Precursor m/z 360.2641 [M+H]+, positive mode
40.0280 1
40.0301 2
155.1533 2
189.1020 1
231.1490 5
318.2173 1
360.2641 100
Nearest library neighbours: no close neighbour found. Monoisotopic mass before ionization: 359.2573. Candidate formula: C21H33N3O2. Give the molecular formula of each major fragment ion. 231.1490 C14H19N2O+. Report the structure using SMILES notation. C1CN(C(C)C)CCN1c1ccc(C(=O)NCC2CCCCC2O)cc1. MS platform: Orbitrap ID-X. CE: NCE 20.
